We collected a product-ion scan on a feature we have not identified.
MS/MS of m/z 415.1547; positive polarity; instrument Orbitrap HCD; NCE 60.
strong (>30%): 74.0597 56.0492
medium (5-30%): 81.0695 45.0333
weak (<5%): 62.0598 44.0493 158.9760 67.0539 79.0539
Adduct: [M+H]+
Fragments: 81.0695 C6H9+, 74.0597 C3H8NO+, 56.0492 C3H6N+, 45.0333 C2H5O+, 44.0493 C2H6N+
Formula: C20H28Cl2N2O3
Groups: urea; benzene ring; aryl chloride
Smiles: CC(C)(CNC(=O)N1CCOC2(CCOCC2)CC1)c1ccc(Cl)c(Cl)c1
